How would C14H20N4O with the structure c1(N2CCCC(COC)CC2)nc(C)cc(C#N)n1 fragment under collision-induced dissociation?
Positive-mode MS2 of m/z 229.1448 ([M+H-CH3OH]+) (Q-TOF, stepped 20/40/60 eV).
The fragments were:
- High: 229.1450 [C13H17N4+]
- Mid: 91.0299 [C5H3N2+] 118.0402 [C6H4N3+] 147.0674 [C7H7N4+] 161.0823 [C8H9N4+] 173.0824 [C9H9N4+] 187.0987 [C10H11N4+] 201.1135 [C11H13N4+]
- Low: 95.0869 [C7H11+] 135.0666 [C6H7N4+] 145.0515 [C7H5N4+] 159.0636 172.0729 [C9H8N4+]
CCS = 154.2
